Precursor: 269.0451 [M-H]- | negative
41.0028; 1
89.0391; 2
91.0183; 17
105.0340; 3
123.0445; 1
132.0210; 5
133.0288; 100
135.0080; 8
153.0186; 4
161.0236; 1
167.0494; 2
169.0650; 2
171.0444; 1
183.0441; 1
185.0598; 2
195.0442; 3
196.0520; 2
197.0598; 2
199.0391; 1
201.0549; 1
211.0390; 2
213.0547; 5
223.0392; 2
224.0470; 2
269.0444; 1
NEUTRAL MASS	270.0528
FORMULA	C15H10O5
PRECURSOR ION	C15H9O5-
FRAGMENTS	213.0547 C13H9O3-; 135.0080 C7H3O3-; 133.0288 C8H5O2-; 132.0210 C8H4O2-; 105.0340 C7H5O-; 91.0183 C6H3O-
CLASS	Aurone flavonoids
NP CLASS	Shikimates and Phenylpropanoids; Flavonoids; Aurones
GROUPS	ketone, phenol, benzene ring
SMILES	O=C1C(=Cc2ccc(O)c(O)c2)Oc2cc(O)ccc21
NAME	Sulfuretin
REPORTED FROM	Toxicodendron vernicifluum, Dalbergia odorifera, among others
INSTRUMENT	Orbitrap ID-X
COLLISION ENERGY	NCE 60%
